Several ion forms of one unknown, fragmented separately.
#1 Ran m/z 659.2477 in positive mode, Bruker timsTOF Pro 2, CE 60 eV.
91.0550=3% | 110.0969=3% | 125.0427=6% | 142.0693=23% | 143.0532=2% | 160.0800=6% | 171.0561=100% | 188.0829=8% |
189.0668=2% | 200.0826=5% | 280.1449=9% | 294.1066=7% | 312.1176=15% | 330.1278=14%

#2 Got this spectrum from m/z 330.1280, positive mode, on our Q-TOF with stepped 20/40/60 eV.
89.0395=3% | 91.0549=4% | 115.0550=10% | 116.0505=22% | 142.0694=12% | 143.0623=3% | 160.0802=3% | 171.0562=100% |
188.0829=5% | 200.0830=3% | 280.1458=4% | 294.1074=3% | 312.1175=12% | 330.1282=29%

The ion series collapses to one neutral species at 329.1202 from 659.2477 as [2M+H]+; 329.1207 from 330.1280 as [M+H]+.
Formula	C17H19N3O2S
Fragments	from the [2M+H]+ precursor, 312.1176 C17H18N3OS+; 280.1449 C17H18N3O+; 188.0829 C10H10N3O+; 171.0561 C10H7N2O+; 142.0693 C7H12NS+
Smiles	c1ccccc1-c1cc(C(=O)N2CCC3CCC(C2)S3=O)n[nH]1
